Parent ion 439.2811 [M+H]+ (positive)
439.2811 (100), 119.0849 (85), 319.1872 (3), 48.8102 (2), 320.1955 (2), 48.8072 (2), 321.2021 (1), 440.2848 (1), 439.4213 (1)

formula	C24H34N6O2
precursor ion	C24H35N6O2+
rdbe	11
smiles	c1cc(C)cc(CN2CCN(c3nc4c(c(=O)[nH]c(=O)n4C)n3CCC(C)C)CC2)c1C
instrument	Orbitrap ID-X
collision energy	20% (normalized)
